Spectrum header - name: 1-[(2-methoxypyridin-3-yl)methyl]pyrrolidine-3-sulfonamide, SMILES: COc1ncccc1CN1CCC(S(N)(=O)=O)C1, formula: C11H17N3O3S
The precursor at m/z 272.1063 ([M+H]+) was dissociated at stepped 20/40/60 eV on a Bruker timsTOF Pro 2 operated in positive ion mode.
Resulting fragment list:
strong (>30%): 92.051 [C6H6N+] 122.061 [C7H8NO+] 272.107 [C11H18N3O3S+]
medium (5-30%): 94.066 [C6H8N+]
weak (<5%): 78.035 [C5H4N+] 110.061 [C6H8NO+]
CCS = 157.4
